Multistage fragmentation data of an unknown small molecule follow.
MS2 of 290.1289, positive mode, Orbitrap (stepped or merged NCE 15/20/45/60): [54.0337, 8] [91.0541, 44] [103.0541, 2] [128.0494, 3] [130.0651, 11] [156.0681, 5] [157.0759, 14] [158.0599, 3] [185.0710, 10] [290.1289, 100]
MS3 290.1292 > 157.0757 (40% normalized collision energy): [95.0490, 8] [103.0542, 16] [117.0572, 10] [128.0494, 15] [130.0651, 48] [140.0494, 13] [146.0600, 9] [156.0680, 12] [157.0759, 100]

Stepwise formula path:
C18H16N3O+ -(C8H7NO)-> C10H9N2+
Question: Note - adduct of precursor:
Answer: [M+H]+
Question: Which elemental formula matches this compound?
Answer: C18H15N3O
Question: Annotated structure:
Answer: O=C(NCc1ccccc1)c1cnnc(-c2ccccc2)c1
